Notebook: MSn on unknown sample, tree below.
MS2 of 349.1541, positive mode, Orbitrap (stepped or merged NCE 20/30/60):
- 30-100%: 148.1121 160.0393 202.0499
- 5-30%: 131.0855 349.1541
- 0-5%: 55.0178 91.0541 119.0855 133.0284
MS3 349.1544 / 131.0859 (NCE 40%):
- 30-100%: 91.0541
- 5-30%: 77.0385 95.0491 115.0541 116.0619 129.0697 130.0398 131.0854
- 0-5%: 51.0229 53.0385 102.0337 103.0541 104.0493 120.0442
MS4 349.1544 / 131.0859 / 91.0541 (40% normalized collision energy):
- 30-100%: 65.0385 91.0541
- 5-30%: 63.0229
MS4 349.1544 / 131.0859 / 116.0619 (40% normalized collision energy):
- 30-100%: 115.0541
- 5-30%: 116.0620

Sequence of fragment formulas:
C21H21N2O3+, minus C11H10N2O3 gives C10H11+, minus C3H4 gives C7H7+
C21H21N2O3+, minus C11H10N2O3 gives C10H11+, minus CH3 gives C9H8+
1. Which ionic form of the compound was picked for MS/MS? [M+H]+
2. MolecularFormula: C21H20N2O3
3. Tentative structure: CC1CN(C(=O)CCN2C(=O)c3ccccc3C2=O)Cc2ccccc21
